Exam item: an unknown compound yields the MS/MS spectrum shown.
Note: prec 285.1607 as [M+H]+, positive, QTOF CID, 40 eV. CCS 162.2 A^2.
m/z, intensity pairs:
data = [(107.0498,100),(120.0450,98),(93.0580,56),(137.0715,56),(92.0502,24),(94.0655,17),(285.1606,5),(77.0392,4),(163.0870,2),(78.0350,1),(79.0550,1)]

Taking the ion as [M+H]+, the neutral mass is 285.1607 - 1.0073 = 284.1534 Da.
22 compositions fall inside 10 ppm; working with C17H20N2O2 (+3.3 ppm; RDBE 9).
Product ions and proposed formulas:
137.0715 C7H9N2O+, loss of C10H12O
120.0450 C7H6NO+, loss of C10H15NO
107.0498 C7H7O+, loss of C10H14N2O; hydroxybenzyl
94.0655 C6H8N+, loss of C11H13NO2
93.0580 C6H7N+, loss of C11H14NO2
92.0502 C6H6N+, loss of C11H15NO2
77.0392 C6H5+, loss of C11H16N2O2; phenyl
Annotated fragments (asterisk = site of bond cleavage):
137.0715 *NC(=O)Cc1cccnc1
120.0450 *C(=O)Cc1cccnc1
107.0498 *Cc1ccc(O)cc1
94.0655 *Cc1cccnc1
Annotation: CC(CCc1ccc(O)cc1)NC(=O)Cc1cccnc1, C17H20N2O2
